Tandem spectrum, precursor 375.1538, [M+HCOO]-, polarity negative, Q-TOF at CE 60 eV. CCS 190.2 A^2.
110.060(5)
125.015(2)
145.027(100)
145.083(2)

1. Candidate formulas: C16H21F3N2O2 (+0.3 ppm), C14H26F3O3P (-4.8 ppm), C11H24F2N4O3S (+5.7 ppm), C14H23FN4O2S (+9.2 ppm); 44 CHNOPSFCl formulas within 10 ppm
2. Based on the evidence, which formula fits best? C16H21F3N2O2
3. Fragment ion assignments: 145.027 C7H4F3-; 110.060 C6H8NO-
4. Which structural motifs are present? alcohol; urea; benzene ring; trifluoromethyl
5. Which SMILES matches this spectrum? CC(NC(=O)NC1CCC(O)CC1)c1ccc(C(F)(F)F)cc1
